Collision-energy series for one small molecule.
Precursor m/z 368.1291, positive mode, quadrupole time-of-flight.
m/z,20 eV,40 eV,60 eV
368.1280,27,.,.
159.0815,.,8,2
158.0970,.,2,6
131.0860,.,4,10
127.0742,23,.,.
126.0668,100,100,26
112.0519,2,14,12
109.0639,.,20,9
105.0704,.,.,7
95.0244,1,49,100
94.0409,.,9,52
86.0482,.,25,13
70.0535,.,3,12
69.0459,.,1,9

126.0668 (C5H8N3O+) rules the low-energy spectrum, and 95.0244 (C4H3N2O+) rules the high-energy one.
Question: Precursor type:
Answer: [M+H]+
Question: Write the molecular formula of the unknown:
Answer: C16H21N3O5S
Question: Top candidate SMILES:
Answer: COc1nn(C)cc1NS(=O)(=O)c1c(C)cc(C)c(CC(=O)O)c1C
